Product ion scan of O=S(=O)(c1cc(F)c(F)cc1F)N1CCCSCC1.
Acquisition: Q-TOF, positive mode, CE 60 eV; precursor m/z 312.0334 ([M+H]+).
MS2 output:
# Abundant [above 30% of base peak]
68.0499 [C4H6N+], 69.0579 [C4H7N+], 131.0106 [C6H2F3+]
# Less abundant [5-30%]
71.0740 [C4H9N+], 73.0106 [C3H5S+], 88.0222 [C3H6NS+], 89.0300 [C3H7NS+], 102.0376 [C4H8NS+], 119.0097, 147.0056
# Low abundance [below 5%]
81.0132
CCS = 156.0
